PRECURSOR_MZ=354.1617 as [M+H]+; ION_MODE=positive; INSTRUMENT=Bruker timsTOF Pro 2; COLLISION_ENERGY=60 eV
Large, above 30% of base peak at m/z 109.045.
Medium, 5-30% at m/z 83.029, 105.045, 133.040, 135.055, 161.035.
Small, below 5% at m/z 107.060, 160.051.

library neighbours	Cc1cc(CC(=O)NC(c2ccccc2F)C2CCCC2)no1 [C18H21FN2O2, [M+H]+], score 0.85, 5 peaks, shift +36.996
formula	C20H20FN3O2
fragments	161.035 C8H5N2O2+, 135.055 C7H7N2O+, 133.040 C7H5N2O+, 109.045 C7H6F+, 105.045 C6H5N2+
smiles	O=C(c1ccc2[nH]c(=O)[nH]c2c1)N(Cc1cccc(F)c1)C1CCCC1
